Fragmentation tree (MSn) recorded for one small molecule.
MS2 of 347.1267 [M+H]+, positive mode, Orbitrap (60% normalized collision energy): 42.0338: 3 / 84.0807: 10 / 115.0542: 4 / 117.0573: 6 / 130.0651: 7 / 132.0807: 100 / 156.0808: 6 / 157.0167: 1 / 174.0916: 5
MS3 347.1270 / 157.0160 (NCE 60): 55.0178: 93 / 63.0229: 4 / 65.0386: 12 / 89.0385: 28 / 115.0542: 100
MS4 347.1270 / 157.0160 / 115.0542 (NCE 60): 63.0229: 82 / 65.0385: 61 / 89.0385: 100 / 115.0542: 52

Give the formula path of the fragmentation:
C17H20ClN4O2+, minus C11H14N2O gives C6H6ClN2O+
formula	C17H19ClN4O2
smiles	CC(=O)N1CCC(NC(=O)CCn2cc(Cl)cn2)c2ccccc21
